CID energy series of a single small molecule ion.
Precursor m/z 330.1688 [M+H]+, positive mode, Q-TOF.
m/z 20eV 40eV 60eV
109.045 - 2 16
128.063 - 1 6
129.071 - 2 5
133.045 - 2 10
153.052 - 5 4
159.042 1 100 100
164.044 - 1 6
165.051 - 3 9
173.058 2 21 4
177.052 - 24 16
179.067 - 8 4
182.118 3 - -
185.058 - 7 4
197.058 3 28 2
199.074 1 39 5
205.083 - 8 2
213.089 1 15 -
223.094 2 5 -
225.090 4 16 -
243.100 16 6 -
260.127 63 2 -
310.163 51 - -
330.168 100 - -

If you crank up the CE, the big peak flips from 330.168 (C17H23F3NO2+) to 159.042 (C8H6F3+).
Q: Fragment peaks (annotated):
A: 310.163 C17H22F2NO2+, 260.127 C13H17F3NO+, 243.100 C13H14F3O+, 225.090 C13H12F3+, 213.089 C12H12F3+, 199.074 C11H10F3+, 197.058 C11H8F3+, 177.052 C11H7F2+
Q: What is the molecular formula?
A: C17H22F3NO2
Q: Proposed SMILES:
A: CC(C)C(=O)NCC1(c2cccc(C(F)(F)F)c2)CCOCC1
